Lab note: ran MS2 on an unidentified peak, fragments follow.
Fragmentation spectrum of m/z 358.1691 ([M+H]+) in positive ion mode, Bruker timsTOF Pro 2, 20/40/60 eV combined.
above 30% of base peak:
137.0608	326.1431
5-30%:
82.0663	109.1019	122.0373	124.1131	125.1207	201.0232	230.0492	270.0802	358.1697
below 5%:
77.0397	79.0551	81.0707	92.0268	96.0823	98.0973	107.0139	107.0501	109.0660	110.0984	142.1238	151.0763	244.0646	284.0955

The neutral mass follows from [M+H]+ as 358.1691 - 1.0073 = 357.1618 Da.
At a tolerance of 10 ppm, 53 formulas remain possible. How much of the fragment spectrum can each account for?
C17H27NO5S +2.3 ppm, 99%
C20H24ClN3O +2.9 ppm, 99%
C19H24N3O2P +3.4 ppm, 99%
C18H20FN5O2 +4.8 ppm, 99%
C17H27NO5S and C20H24ClN3O explain the fragments about equally well. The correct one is C17H27NO5S (+2.3 ppm, RDBE 5).
What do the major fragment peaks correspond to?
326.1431 C16H24NO4S+, loss of methanol (CH4O)
230.0492 C9H12NO4S+, loss of C8H16O
137.0608 C8H9O2+, loss of C9H19NO3S
125.1207 C8H15N+, loss of C9H13O5S
124.1131 C8H14N+, loss of C9H14O5S
122.0373 C7H6O2+, loss of C10H22NO3S
82.0663 C5H8N+, loss of C12H20O5S
Fragmentation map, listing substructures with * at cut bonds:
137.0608 *c1cc(OC)cc(OC)c1
125.1207 *CCC1CCCCN(*)C1
124.1131 *CCC1CCCCN(*)C1
Conclusion: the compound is COCCC1CCCCN(S(=O)(=O)c2cc(OC)cc(OC)c2)C1, formula C17H27NO5S.
